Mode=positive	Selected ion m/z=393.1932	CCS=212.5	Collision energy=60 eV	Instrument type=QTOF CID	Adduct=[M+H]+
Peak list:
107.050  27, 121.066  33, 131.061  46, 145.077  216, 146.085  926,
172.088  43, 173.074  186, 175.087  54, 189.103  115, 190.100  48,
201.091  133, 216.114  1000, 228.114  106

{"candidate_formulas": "C13H31Cl2FN6O2 (-2.6 ppm), C22H24N4O3 (+2.8 ppm), C21H29ClF4 (-8.8 ppm); 87 CHNOPSFCl formulas within 10 ppm", "formula": "C22H24N4O3", "diagnostic_ions": "121.066 = methoxybenzyl, 107.050 = hydroxybenzyl", "smiles": "COc1ccc(CN2CCC(NC(=O)c3ccc4nc(C)n(C)c4c3)C2=O)cc1"}
